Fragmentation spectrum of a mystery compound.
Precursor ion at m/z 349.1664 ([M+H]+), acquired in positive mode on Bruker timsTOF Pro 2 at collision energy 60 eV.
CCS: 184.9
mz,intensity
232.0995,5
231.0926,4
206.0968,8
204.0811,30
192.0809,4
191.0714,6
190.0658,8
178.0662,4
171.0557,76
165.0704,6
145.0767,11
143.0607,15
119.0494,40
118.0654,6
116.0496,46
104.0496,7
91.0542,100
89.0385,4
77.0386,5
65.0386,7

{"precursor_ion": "C20H21N4O2+", "formula": "C20H20N4O2", "rdbe": "13", "smiles": "CCNC(=O)c1cccc(CNC(=O)c2cncn2-c2ccccc2)c1"}
